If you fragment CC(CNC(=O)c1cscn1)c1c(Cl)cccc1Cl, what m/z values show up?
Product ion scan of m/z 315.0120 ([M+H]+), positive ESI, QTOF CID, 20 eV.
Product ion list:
# mass  Intensity
111.0020  3
111.9857  38
129.0121  52
158.9766  100
169.0438  3
187.0077  18
315.0122  77
